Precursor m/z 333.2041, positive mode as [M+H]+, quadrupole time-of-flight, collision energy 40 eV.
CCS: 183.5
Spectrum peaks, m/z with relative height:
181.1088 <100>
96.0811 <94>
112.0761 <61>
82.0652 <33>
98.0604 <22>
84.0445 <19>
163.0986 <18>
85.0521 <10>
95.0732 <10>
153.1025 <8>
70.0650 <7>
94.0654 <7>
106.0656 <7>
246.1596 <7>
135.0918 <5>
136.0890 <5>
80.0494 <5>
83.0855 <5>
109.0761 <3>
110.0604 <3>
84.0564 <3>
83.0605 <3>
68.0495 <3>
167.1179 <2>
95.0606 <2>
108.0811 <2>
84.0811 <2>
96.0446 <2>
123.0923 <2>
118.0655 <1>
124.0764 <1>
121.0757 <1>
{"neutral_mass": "332.1961", "precursor_ion": "C16H25N6O2+", "fragments": "181.1088 C8H13N4O+, 112.0761 C6H10NO+, 96.0811 C6H10N+", "diagnostic_ions": "70.0650 = pyrrolinium (proline/pyrrolidine immonium)", "formula": "C16H24N6O2", "rdbe": "8", "groups": "alcohol; tertiary amine; pyrrolidine", "smiles": "OC1(Cn2ccnn2)CCN(Cc2noc(C3CCCCC3)n2)C1"}
